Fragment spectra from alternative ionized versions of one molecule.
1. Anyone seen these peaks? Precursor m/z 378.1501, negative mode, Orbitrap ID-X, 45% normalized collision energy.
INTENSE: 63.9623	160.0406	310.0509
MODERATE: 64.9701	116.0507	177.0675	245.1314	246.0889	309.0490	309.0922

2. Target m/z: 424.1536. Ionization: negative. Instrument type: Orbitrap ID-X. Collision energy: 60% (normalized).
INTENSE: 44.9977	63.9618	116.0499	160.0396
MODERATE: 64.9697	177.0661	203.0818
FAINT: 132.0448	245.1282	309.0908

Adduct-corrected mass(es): 379.1574 from 378.1501 as [M-H]-, 379.1554 from 424.1536 as [M+HCOO]-.
What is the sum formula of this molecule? C18H25N3O4S. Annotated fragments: from the [M+HCOO]- precursor, 203.0818 C11H11N2O2-; 177.0661 C9H9N2O2-; 116.0499 C8H6N-; 64.9697 HO2S-; 63.9618 O2S-. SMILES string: O=C(NCC(=O)N1CCN(C2CCS(=O)(=O)CC2)CC1)c1ccccc1.
